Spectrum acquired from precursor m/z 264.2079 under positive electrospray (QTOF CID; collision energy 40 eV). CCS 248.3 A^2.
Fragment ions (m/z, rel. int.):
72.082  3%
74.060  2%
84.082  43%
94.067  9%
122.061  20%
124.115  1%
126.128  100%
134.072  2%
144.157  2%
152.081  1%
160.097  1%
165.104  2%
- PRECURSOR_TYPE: [M+H]+
- Molecular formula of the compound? C15H25N3O
- Anyone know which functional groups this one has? phenol; secondary amine; tertiary amine; pyridine; piperidine
- SMILES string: Cc1ccc(O)c(CNC2CCN(C(C)C)CC2)n1
